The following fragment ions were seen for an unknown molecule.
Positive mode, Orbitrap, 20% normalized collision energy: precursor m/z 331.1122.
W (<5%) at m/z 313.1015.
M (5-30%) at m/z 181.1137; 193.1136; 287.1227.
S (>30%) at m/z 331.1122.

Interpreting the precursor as [M+H]+ gives M = 331.1122 - 1.0073, i.e. 330.1049 Da.
Note: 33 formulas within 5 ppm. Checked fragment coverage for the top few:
C14H19FN2O4S -0.1 ppm, 100%
C12H13F3N6O2 -0.9 ppm, 100%
C15H23O4PS -1.6 ppm, 100%
C13H17F2N4O2P -2.4 ppm, 100%
C9H14F4N6O3 -4.3 ppm, 100%
The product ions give C14H19FN2O4S and C12H13F3N6O2 the same support; formula: C14H19FN2O4S (-0.1 ppm, RDBE 6).
Fragment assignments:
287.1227 C13H20FN2O2S+, loss of carbon dioxide (CO2)
193.1136 C11H14FN2+, loss of C3H6O4S
181.1137 C10H14FN2+, loss of C4H6O4S
These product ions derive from O=C(O)CS(=O)(=O)CCN1CCN(c2ccc(F)cc2)CC1, molecular formula C14H19FN2O4S.
